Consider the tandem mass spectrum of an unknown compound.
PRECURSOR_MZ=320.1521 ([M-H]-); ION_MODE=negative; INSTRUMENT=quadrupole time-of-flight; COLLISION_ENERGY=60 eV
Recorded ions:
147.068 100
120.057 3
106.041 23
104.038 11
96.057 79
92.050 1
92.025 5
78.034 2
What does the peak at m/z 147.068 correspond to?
C7H7N4-
Assign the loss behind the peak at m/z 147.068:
C11H11NO
Formula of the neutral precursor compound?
C18H19N5O
rdbe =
12
Structure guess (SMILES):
Cc1cc2nccc(NC(=O)NCc3ccc4c(c3)CCC4)n2n1
